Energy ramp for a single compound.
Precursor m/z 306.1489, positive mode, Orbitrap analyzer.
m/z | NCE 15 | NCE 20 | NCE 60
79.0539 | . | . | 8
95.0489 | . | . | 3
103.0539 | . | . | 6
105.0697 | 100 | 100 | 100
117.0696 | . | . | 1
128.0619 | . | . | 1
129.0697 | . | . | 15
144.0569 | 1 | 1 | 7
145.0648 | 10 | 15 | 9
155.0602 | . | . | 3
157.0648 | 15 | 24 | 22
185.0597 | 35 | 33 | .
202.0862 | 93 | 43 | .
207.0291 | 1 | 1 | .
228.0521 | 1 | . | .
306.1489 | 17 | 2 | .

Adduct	[M+H]+
Fragments	202.0862 C12H12NO2+; 185.0597 C12H9O2+; 157.0648 C11H9O+; 145.0648 C10H9O+; 129.0697 C10H9+; 105.0697 C8H9+
Formula	C20H19NO2
Smiles	c1cccc2cccc(OCC(=O)NC(C)c3ccccc3)c12
